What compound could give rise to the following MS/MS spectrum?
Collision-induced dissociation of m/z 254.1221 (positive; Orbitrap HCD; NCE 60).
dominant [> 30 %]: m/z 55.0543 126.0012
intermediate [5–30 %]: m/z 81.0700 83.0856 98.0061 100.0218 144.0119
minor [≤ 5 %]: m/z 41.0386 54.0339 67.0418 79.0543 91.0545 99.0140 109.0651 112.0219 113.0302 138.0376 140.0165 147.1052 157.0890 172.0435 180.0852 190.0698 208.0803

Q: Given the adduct [M+H]+, what is the neutral mass? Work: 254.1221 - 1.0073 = 253.1148 Da.
Candidate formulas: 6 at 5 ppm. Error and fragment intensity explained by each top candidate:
C10H20FNO3S +0.1 ppm, 46%
C6H19N7S2 +1.9 ppm, 44%
C11H13F2N5 +3.6 ppm, 45%
C13H19NO2S +4.6 ppm, 100%
Looks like C13H19NO2S is the answer: fragments fit, +4.6 ppm, RDBE 5.
Consistent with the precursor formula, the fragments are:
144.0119 C5H6NO2S+, loss of C8H14
126.0012 C5H4NOS+, loss of C8H16O
100.0218 C4H6NS+, loss of C9H14O2
98.0061 C4H4NS+, loss of C9H16O2
83.0856 C6H11+, loss of C7H9NO2S
81.0700 C6H9+, loss of C7H11NO2S
55.0543 C4H7+, loss of C9H13NO2S
Hit: ethyl 2-amino-4-cyclohexylthiophene-3-carboxylate, C13H19NO2S, CCOC(=O)c1c(C2CCCCC2)csc1N
